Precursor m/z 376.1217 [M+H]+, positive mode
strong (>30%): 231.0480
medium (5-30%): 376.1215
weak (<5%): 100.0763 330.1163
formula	C19H21NO5S
fragments	330.1163 C18H20NO3S+, 231.0480 C13H11O2S+
smiles	COc1ccc(-c2cc(C(=O)N3CC(C)OC(C(=O)O)C3)sc2C)cc1
instrument	Bruker timsTOF Pro 2
collision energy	20 eV
ccs	193.4
